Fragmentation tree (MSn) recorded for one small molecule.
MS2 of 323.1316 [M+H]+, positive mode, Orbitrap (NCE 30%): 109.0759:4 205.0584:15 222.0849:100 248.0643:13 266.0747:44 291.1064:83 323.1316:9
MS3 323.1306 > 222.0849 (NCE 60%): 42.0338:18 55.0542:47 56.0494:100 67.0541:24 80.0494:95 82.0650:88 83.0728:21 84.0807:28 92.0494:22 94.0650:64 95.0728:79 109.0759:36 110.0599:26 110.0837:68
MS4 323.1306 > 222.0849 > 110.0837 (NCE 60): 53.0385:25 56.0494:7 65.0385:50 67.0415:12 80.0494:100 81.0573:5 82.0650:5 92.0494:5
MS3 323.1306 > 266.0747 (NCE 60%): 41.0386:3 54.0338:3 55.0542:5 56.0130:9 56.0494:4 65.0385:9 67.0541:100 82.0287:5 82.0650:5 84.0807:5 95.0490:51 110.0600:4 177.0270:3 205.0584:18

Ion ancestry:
C12H18F3N4O3+ -(C4H7NO2)-> C8H11F3N3O+ -(C2HF3NO)-> C6H10N2+
{"formula": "C12H17F3N4O3", "smiles": "COCCNC(=O)N1CCC(c2nnc(C(F)(F)F)o2)CC1"}
